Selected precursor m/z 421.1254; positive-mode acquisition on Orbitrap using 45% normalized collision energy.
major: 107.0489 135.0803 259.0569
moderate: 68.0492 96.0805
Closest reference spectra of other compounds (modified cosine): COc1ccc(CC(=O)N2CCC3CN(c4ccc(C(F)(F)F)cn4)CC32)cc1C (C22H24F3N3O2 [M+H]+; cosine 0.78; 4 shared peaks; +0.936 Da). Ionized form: [M+H]+. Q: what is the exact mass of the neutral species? 420.1177. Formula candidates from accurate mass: C14H23F3N2O7S (+0.8 ppm), C20H24N2O4S2 (+0.9 ppm), C13H21F4N4O5P (-1.1 ppm), C16H20F3N4O4P (+1.7 ppm), C11H22ClF5N4O5 (-4.2 ppm); 114 CHNOPSFCl formulas within 5 ppm. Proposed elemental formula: C20H24N2O4S2. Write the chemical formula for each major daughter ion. 259.0569 C10H15N2O2S2+, 135.0803 C9H11O+, 107.0489 C7H7O+, 96.0805 C6H10N+, 68.0492 C4H6N+. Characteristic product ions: 107.0489 = hydroxybenzyl. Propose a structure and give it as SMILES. CCOc1ccc(CC(=O)N2CC3CC2CC3NS(=O)(=O)c2cccs2)cc1.
